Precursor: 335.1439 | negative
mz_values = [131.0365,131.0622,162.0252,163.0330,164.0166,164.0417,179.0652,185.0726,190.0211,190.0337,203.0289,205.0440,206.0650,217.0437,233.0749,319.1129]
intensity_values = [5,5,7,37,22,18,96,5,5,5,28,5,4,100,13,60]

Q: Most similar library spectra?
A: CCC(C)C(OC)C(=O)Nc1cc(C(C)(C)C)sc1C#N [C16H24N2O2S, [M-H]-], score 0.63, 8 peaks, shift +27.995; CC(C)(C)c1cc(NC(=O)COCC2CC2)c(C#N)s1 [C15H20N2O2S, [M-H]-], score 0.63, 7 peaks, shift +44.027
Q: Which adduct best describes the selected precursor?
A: [M-H]-
Q: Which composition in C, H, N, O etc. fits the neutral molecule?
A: C17H24N2O3S
Q: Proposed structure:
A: CC(OCC1CCCO1)C(=O)Nc1cc(C(C)(C)C)sc1C#N
Q: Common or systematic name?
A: N-(5-tert-butyl-2-cyanothiophen-3-yl)-2-[(oxolan-2-yl)methoxy]propanamide
Q: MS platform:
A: Bruker timsTOF Pro 2
Q: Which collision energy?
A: 60 eV
Q: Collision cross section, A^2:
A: 188.6
